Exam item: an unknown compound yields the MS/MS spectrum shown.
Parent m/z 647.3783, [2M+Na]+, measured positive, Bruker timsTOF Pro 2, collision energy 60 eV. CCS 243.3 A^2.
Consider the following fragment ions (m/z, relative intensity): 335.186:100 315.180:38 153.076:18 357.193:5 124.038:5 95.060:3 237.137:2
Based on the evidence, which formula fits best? C15H25FN4O2
SMILES: CCOCC(=O)N(C)CC1CC(F)CN1Cc1cnn(C)c1
